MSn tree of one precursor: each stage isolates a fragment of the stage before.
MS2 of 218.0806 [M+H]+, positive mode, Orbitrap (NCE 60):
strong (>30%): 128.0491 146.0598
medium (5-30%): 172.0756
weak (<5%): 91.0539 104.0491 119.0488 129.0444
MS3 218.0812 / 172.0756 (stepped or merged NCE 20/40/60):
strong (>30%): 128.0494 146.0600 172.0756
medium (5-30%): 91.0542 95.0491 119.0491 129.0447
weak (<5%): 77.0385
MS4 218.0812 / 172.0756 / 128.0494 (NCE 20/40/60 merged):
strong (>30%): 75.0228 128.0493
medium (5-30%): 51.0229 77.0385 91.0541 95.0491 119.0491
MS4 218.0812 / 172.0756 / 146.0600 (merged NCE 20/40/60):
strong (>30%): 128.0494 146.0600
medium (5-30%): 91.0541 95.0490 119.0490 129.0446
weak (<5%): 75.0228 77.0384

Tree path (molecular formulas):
C12H12NO3+, minus CH2O2 gives C11H10NO+, minus C2H4O gives C9H6N+
C12H12NO3+, minus CH2O2 gives C11H10NO+, minus C2H2 gives C9H8NO+
Provide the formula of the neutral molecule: C12H11NO3
Predicted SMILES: CC(C(=O)O)n1ccc2ccccc2c1=O
